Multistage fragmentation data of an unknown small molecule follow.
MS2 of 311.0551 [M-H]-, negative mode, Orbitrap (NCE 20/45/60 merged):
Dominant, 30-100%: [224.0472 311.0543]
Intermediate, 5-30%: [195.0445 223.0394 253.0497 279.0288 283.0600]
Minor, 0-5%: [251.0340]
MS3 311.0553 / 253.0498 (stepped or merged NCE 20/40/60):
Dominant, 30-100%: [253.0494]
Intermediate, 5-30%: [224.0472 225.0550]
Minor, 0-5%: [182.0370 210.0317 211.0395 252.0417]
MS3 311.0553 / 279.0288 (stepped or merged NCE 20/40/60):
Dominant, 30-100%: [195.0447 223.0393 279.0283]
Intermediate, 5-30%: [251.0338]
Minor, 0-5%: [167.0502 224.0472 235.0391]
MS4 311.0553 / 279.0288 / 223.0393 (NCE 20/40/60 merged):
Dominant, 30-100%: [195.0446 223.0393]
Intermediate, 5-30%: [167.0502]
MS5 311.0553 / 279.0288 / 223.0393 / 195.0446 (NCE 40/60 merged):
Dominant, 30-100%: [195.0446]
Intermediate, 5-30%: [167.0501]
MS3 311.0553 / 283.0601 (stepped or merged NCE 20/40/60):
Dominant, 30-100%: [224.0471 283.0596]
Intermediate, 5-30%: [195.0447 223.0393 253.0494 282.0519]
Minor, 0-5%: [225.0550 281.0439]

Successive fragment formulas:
C17H11O6-, minus C2H2O2 gives C15H9O4-
C17H11O6-, minus CH4O gives C16H7O5-, minus C2O2 gives C14H7O3-, minus CO gives C13H7O2-
C17H11O6-, minus CO gives C16H11O5-
Formula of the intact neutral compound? C17H12O6
Output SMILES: COC(=O)c1c(O)cc2c(c1C)C(=O)c1c(O)cccc1C2=O
Title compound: aloesaponarin I
Which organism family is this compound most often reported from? Asphodelaceae
